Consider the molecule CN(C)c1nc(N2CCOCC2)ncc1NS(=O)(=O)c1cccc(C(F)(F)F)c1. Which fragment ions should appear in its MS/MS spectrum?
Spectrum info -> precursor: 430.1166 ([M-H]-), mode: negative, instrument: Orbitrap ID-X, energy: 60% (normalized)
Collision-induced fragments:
peak_mz      I(rel)
-------------------------
63.962       4
145.026      84
153.077      10
161.021      11
179.093      4
189.016      2
208.988      100
297.096      5
430.116      2
